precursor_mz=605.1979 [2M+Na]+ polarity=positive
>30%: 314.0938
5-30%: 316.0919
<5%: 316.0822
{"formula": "C14H17N3O2S", "precursor_ion": "C28H34N6NaO4S2+", "instrument": "Bruker timsTOF Pro 2", "collision_energy": "40 eV", "ccs": "246.4"}
